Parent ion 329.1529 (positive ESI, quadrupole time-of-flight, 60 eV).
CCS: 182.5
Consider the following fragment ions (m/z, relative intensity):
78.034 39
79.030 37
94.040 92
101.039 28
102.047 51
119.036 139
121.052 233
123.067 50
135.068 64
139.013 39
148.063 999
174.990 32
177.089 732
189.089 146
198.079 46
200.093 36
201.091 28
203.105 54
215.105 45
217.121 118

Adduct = [M+H]+
Candidate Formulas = C16H17FN6O (+2.5 ppm), C14H27F2O2PS (+5.7 ppm), C14H29ClO4S (-5.7 ppm); 50 CHNOPSFCl formulas within 10 ppm
Formula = C16H17FN6O
Smiles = Cn1ncc2c(N)nc(N3CCC(Oc4cccc(F)c4)C3)nc21
Name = 6-[3-(3-fluorophenoxy)pyrrolidin-1-yl]-1-methyl-1H-pyrazolo[3,4-d]pyrimidin-4-amine
